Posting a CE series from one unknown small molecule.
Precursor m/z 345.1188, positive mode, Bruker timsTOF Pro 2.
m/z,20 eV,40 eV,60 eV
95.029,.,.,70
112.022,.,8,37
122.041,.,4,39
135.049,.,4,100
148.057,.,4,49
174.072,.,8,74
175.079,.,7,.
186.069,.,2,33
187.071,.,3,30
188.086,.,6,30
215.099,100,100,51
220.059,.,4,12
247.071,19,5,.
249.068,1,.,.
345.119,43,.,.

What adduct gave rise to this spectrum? [M+H]+. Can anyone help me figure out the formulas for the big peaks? 247.071 C13H12FN2S+, 215.099 C13H12FN2+, 95.029 C6H4F+. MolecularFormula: C17H17FN4OS. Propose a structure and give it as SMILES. Cc1nnc(CSCc2nn(-c3ccc(F)cc3)c3c2CCC3)o1.
